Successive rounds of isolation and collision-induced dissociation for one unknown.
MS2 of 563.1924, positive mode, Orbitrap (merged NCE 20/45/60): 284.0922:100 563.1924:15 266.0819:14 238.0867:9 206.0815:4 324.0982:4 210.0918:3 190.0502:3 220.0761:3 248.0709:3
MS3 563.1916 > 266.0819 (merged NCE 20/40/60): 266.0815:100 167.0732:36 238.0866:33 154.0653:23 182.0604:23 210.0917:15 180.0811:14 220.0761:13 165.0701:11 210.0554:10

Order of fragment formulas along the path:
C32H27N4O6+ -(C16H15N3O3)-> C16H12NO3+
- By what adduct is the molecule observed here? [M+H]+
- Formula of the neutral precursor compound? C32H26N4O6
- SMILES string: COc1cc2nccc(Oc3ccc(NC(=O)c4cc5c(n(-c6ccccc6)c4=O)CCCC5=O)nc3)c2cc1OC
